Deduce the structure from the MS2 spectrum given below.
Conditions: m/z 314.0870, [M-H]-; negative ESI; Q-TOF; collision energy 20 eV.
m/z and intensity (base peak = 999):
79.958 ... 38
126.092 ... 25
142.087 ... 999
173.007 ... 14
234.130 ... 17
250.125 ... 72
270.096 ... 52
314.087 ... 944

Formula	C14H18FNO4S
Name	2-[(3R)-1-[(4-fluorophenyl)methanesulfonyl]piperidin-3-yl]acetic acid
Smiles	c1cc(F)ccc1CS(=O)(=O)N1CCCC(CC(=O)O)C1
